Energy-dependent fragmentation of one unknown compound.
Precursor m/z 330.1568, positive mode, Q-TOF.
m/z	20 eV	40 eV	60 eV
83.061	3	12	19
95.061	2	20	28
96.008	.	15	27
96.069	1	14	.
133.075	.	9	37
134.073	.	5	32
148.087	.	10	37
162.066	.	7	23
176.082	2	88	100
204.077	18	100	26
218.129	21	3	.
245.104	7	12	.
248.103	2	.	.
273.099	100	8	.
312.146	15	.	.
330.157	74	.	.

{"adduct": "[M+H]+", "fragments": "312.146 C16H18N5O2+; 273.099 C13H13N4O3+; 245.104 C12H13N4O2+; 218.129 C12H16N3O+; 204.077 C10H10N3O2+; 134.073 C7H8N3+; 96.069 C5H8N2+; 96.008 C4H2NO2+", "formula": "C16H19N5O3", "name": "N-[(2R,3R)-1-cyclopropyl-2-(1-methyl-1H-imidazol-2-yl)-6-oxopiperidin-3-yl]-1,2-oxazole-3-carboxamide", "smiles": "Cn1ccnc1C1C(NC(=O)c2ccon2)CCC(=O)N1C1CC1"}
